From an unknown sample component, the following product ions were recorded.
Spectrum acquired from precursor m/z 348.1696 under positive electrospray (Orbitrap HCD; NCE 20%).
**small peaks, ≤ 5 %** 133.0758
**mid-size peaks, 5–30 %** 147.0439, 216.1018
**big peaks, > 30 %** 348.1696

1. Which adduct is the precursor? [M+H]+
2. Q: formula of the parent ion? C21H22N3O2+
3. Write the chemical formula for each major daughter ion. 216.1018 C13H14NO2+; 147.0439 C9H7O2+; 133.0758 C8H9N2+
4. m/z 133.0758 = C8H9N2+
5. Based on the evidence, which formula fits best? C21H21N3O2
6. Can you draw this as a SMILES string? CC(=O)c1ccc(C(=O)N2CCC(n3c(C)nc4ccccc43)C2)cc1
